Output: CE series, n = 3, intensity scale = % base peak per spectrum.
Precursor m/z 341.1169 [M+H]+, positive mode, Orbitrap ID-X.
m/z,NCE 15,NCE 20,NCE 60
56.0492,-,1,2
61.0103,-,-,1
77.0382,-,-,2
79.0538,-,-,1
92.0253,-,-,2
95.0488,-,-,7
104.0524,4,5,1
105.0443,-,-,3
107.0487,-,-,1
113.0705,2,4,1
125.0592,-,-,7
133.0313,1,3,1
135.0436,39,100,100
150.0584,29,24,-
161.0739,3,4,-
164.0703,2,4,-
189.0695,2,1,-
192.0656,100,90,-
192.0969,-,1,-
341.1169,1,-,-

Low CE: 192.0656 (C10H10NO3+) most intense. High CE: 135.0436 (C8H7O2+) most intense.
Which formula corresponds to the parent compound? C15H20N2O5S. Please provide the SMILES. COc1ccc(C(=O)NCC(=O)NC(CCSC)C(=O)O)cc1.
